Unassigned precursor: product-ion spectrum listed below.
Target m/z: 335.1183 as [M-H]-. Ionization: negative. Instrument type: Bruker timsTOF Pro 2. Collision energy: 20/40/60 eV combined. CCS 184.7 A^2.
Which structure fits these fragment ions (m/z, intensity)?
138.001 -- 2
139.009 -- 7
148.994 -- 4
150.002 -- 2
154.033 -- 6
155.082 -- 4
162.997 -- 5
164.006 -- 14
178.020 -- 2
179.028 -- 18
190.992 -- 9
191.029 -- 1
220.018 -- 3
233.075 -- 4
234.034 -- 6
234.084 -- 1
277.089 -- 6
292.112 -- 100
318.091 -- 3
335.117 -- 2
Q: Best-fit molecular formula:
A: C15H20N4O3S
Q: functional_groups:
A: amide; methoxy; urea; benzene ring; thiazole
Q: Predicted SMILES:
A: CCCCC(NC(N)=O)C(=O)Nc1nc2c(OC)cccc2s1
